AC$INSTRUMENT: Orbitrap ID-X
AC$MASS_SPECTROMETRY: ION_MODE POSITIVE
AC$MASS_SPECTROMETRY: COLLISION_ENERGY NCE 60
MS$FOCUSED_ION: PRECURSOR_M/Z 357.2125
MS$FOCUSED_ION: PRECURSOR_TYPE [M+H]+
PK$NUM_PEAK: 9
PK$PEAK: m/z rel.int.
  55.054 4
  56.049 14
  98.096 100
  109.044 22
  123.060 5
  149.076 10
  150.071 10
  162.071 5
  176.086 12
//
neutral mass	356.2064
precursor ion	C22H27F2N2+
fragments	176.086 C11H11FN+, 162.071 C10H9FN+, 150.071 C9H9FN+, 149.076 C10H10F+, 123.060 C8H8F+, 109.044 C7H6F+, 98.096 C6H12N+, 56.049 C3H6N+
diagnostic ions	109.044 = fluorobenzyl
formula	C22H26F2N2
rdbe	10
groups	tertiary amine, aniline nitrogen, benzene ring, pyrrolidine, aryl fluoride
smiles	Fc1ccc(C2CCCN(CCN3CCCC3)c3cc(F)ccc32)cc1
